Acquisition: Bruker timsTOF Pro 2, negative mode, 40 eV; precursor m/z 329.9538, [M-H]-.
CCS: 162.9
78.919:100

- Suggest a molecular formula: C12H11BrClNO3
- Ring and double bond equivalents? 7
- Name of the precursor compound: (2R)-1-(5-bromo-2-chlorobenzoyl)pyrrolidine-2-carboxylic acid
- SMILES: O=C(O)C1CCCN1C(=O)c1cc(Br)ccc1Cl
